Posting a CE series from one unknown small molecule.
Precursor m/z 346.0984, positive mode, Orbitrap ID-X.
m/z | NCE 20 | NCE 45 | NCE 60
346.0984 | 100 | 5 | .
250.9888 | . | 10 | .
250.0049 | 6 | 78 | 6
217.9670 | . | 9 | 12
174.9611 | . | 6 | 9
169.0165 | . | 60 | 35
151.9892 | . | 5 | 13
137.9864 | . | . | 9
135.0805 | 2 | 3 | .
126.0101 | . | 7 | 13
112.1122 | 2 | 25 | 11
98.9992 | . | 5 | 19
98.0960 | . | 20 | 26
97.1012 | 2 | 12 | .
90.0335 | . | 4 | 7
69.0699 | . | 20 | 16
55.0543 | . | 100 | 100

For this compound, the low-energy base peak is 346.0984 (C14H21ClN3O3S+) and the high-energy base peak is 55.0543 (C4H7+).
PRECURSOR_TYPE: [M+H]+. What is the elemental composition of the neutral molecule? C14H20ClN3O3S. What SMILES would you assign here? CC1CCCC(C)N1NC(=O)c1ccc(Cl)c(S(N)(=O)=O)c1. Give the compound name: clopamide.
